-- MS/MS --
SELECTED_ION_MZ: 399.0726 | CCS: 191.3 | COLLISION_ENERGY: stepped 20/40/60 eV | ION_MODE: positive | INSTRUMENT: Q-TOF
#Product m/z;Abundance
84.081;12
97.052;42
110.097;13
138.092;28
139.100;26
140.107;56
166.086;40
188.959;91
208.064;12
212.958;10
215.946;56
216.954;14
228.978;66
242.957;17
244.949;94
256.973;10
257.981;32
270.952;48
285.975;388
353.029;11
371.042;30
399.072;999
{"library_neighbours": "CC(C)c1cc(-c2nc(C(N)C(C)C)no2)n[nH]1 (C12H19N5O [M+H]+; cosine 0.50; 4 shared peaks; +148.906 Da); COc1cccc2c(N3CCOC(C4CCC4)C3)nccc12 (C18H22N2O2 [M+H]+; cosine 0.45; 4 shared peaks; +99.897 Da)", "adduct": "[M+H]+", "formula": "C17H20BrFN2O3", "precursor_ion": "C17H21BrFN2O3+", "fragments": "285.975 C10H8BrFN2O2+; 244.949 C8H5BrFNO2+; 215.946 C7H4BrFNO+; 188.959 C6H5BrFN+; 140.107 C8H14NO+", "rdbe": "8", "smiles": "c1(NC(=O)c2oc(CC(C)C)nc2C)cc(F)c(Br)cc1OCC"}
